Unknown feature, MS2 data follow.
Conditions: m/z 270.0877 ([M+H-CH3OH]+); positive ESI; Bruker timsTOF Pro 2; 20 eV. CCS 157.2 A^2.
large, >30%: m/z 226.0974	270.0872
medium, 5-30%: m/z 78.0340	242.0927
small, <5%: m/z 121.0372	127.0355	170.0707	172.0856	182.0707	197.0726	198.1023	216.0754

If [M+H-CH3OH]+ is correct, the neutral compound is 270.0877 + 31.0189 = 301.1066 Da.
Within 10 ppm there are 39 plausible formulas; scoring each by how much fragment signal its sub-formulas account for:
C15H15N3O4 +1.3 ppm, 90%
C12H16FN3O5 -2.5 ppm, 87%
C9H16N7O3P +4.7 ppm, 83%
C10H15F4N3O3 +5.6 ppm, 88%
Unlike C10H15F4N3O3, C15H15N3O4 can explain m/z 198.1023, namely as C12H12N3+.
C15H15N3O4 accounts for the largest share of fragment intensity and is selected (+1.3 ppm, RDBE 10).
Here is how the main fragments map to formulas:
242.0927 C13H12N3O2+, loss of carbon monoxide (CO)
226.0974 C13H12N3O+, loss of carbon dioxide (CO2)
198.1023 C12H12N3+, loss of C2O3
172.0856 C10H10N3+, loss of C4H2O3
78.0340 C5H4N+, loss of C9H8N2O3
Structural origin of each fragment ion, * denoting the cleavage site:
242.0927 *c1ncccc1NC(=O)c1noc2c1CCCC2
78.0340 *c1cccnc1*
Taken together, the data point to COC(=O)c1ncccc1NC(=O)c1noc2c1CCCC2 (C15H15N3O4).
